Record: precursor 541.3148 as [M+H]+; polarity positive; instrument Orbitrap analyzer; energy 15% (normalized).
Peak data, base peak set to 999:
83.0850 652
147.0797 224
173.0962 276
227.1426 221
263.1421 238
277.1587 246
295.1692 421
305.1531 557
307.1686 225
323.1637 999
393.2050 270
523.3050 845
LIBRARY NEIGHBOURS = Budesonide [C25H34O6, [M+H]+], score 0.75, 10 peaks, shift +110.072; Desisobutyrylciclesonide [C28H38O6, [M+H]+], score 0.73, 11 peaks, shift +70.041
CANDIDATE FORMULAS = C26H45N4O6P (-0.3 ppm), C32H44O7 (-2.2 ppm), C20H42ClFN10O4 (+2.3 ppm), C20H41F5N6O5 (+3.1 ppm), C25H44ClF3N4O3 (+3.9 ppm); 103 CHNOPSFCl formulas within 5 ppm
FORMULA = C32H44O7
CLASS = Lipids and lipid-like molecules > Steroids and steroid derivatives > Pregnane steroids
GROUPS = ester; ketone; alcohol; steroid-type tetracycle
SMILES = CC(C)C(=O)OCC(=O)C12OC(C3CCCCC3)OC1CC1C3CCC4=CC(=O)C=CC4(C)C3C(O)CC12C
NAME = Ciclesonide
